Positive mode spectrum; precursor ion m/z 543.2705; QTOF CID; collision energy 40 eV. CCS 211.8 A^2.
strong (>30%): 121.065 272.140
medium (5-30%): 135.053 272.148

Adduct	[2M+H]+
Neutral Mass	271.1321
Formula	C15H17N3O2
Groups	methoxy; urea; benzene ring; pyridine
Smiles	COc1ccccc1CNC(=O)NCc1cccnc1
Name	3-[(2-methoxyphenyl)methyl]-1-[(pyridin-3-yl)methyl]urea
